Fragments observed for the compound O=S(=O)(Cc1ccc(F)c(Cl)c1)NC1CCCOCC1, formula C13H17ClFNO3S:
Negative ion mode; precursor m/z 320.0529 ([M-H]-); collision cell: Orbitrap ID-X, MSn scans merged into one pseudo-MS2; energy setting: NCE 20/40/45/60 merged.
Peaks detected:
Major (30-100%)	63.9620 [O2S-], 320.0529 [C13H16ClFNO3S-]
Moderate (5-30%)	79.9574 [O3S-], 192.0336
Minor (0-5%)	64.9698 [HO2S-], 70.0293 [C3H4NO-], 177.0460 [C6H11NO3S-]
